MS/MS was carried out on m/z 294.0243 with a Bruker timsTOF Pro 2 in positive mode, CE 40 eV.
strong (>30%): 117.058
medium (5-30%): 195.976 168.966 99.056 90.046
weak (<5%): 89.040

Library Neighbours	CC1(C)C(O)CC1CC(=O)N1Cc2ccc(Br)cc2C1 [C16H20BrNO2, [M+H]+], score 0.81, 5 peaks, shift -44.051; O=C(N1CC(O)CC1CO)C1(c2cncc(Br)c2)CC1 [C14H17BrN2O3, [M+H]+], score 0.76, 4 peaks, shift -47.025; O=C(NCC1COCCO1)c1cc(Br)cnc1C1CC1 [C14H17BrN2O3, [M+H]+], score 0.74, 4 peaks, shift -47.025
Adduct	[M+H-H2O]+
Formula	C12H14BrN3O2
Smiles	CCc1nnc(CNc2cc(Br)ccc2CO)o1
